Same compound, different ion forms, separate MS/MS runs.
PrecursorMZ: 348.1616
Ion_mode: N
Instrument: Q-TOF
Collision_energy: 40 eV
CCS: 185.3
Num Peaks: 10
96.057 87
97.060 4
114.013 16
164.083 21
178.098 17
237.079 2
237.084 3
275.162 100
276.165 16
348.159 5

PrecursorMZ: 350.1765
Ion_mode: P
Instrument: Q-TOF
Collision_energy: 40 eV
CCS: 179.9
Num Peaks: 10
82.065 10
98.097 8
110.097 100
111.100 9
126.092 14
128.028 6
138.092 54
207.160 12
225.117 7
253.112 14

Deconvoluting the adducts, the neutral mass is 349.1689 from 348.1616 as [M-H]-, 349.1692 from 350.1765 as [M+H]+.
Q: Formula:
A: C15H23N7OS
Q: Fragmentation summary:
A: from the [M+H]+ precursor, 253.112 C11H17N4OS+, 207.160 C11H19N4+, 138.092 C8H12NO+, 126.092 C7H12NO+, 110.097 C7H12N+
Q: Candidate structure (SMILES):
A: C1CCCN(CC(=O)Nc2nnc(C)s2)C1Cn1nc(C)nc1C
